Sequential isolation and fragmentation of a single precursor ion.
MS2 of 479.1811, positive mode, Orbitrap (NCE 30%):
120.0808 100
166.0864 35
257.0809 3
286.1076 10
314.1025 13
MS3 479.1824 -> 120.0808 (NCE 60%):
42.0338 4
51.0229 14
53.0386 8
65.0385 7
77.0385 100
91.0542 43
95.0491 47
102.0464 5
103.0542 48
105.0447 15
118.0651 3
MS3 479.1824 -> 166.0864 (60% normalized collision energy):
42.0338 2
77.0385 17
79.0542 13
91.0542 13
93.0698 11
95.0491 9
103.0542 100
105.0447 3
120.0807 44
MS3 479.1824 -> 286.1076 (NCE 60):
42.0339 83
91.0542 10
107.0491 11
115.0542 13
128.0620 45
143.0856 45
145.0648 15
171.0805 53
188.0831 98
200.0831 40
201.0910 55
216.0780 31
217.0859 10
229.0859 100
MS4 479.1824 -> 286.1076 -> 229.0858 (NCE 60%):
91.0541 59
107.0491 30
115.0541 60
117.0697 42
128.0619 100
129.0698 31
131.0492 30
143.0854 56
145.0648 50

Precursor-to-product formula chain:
C26H27N2O7+ -(C18H17NO7)-> C8H10N+
C26H27N2O7+ -(C17H15NO5)-> C9H12NO2+
C26H27N2O7+ -(C10H11NO3)-> C16H16NO4+ -(C2H3NO)-> C14H13O3+
- Precursor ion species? [M+H]+
- Molecular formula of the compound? C26H26N2O7
- Which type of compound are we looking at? Organic acids and derivatives / Carboxylic acids and derivatives
- Putative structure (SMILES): O=C(COc1ccc2c3c(c(=O)oc2c1)CCCC3)NCC(=O)NC(Cc1ccccc1)C(=O)O
- Name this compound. EiM07-17378
